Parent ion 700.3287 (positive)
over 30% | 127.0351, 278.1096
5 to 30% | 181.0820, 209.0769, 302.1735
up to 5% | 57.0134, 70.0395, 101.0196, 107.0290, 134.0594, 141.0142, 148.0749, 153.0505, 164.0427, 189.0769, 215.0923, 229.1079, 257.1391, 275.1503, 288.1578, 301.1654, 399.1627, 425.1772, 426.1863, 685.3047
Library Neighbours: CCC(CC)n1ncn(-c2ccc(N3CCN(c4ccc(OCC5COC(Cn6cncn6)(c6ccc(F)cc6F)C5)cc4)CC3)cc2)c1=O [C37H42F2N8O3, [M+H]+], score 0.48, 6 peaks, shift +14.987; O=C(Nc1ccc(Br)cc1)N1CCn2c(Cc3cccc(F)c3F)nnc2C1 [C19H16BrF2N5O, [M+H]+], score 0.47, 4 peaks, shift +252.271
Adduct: [M]+
Formula: C37H42F2N8O4
Fragments: 278.1096 C14H14F2N3O+, 209.0769 C12H11F2O+, 181.0820 C11H11F2+, 153.0505 C9H7F2+, 127.0351 C7H5F2+
Class: Organoheterocyclic compounds > Diazinanes > Piperazines
Smiles: CCC(C(C)O)n1ncn(-c2ccc(N3CCN(c4ccc(OCC5COC(Cn6cncn6)(c6ccc(F)cc6F)C5)cc4)CC3)cc2)c1=O
Name: Posaconazole
Instrument: Orbitrap ID-X, MSn scans merged into one pseudo-MS2
Collision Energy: NCE 20/30/40/60 merged
